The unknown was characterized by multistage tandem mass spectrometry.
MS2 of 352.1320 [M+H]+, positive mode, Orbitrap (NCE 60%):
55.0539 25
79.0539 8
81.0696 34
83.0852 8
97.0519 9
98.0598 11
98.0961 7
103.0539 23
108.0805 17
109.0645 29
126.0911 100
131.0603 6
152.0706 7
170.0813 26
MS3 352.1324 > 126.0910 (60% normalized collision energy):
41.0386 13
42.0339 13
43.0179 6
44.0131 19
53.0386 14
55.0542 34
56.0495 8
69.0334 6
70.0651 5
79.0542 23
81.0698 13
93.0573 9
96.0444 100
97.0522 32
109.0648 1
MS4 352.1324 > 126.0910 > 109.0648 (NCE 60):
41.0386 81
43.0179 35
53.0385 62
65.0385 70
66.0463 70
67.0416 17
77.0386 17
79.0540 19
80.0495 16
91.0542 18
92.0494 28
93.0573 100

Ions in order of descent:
C16H22N3O4S+ -(C9H10N2O3S)-> C7H12NO+ -(H3N)-> C7H9O+
formula	C16H21N3O4S
smiles	CCC1=C(C)CN(C(=O)NCCc2ccc(S(N)(=O)=O)cc2)C1=O
